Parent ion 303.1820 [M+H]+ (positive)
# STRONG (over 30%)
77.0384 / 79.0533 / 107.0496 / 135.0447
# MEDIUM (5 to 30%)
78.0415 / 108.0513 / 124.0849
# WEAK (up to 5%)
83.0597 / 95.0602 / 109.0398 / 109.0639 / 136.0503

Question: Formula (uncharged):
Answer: C16H22N4O2
Question: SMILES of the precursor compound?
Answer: c1c(C)ccc(C(=O)NCC(c2cnn(C)c2)N(C)C)c1O
Question: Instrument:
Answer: Bruker timsTOF Pro 2
Question: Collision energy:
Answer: 60 eV
Question: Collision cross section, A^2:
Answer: 175.1
